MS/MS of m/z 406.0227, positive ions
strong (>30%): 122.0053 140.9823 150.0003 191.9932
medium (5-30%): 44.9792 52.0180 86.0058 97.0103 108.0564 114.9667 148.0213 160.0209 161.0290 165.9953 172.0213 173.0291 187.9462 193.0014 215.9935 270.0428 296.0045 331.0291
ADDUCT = [M+H]+
FORMULA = C18H15NO4S3
FRAGMENTS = 296.0045 C12H10NO4S2+; 215.9935 C11H6NS2+; 191.9932 C9H6NS2+; 150.0003 C7H4NOS+; 122.0053 C6H4NS+; 108.0564 C7H8O+; 97.0103 C5H5S+; 52.0180 C3H2N+
RDBE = 12
CLASS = Organoheterocyclic compounds / Thienopyridines
SMILES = COc1ccc(S(=O)(=O)c2csc3c2NC(=O)CC3c2ccsc2)cc1
INSTRUMENT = Orbitrap ID-X
COLLISION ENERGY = NCE 60%
